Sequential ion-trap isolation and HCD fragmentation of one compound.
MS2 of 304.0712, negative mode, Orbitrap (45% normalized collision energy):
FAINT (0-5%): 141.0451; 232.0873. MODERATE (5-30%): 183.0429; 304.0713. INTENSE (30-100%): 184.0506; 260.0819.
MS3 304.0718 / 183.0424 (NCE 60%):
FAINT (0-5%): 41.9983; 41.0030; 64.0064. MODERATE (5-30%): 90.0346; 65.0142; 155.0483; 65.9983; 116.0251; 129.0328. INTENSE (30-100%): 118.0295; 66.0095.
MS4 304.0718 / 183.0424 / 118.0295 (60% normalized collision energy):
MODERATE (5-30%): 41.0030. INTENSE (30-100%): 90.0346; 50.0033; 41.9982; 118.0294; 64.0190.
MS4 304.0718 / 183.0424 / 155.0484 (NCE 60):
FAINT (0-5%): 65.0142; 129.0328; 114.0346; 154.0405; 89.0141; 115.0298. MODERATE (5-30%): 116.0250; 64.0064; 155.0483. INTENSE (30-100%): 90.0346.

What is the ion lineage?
C17H10N3O3-, minus C7H5O2 gives C10H5N3O-, minus C3HN2 gives C7H4NO-
C17H10N3O3-, minus C7H5O2 gives C10H5N3O-, minus CO gives C9H5N3-
1. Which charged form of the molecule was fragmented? [M-H]-
2. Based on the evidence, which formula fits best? C17H11N3O3
3. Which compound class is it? Benzene and substituted derivatives / Benzoic acids and derivatives
4. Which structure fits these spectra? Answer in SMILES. O=C(O)c1cccc(Nc2ncnc3c2oc2ccccc23)c1
